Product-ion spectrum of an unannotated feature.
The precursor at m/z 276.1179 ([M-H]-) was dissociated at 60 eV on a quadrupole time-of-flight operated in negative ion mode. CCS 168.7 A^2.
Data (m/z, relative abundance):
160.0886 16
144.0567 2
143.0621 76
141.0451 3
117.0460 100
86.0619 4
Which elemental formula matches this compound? C14H19N3OS
Structural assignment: CCC(SC)C(=O)NC(C)c1nc2ccccc2[nH]1
Compound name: N-[1-(1H-1,3-benzodiazol-2-yl)ethyl]-2-(methylsulfanyl)butanamide
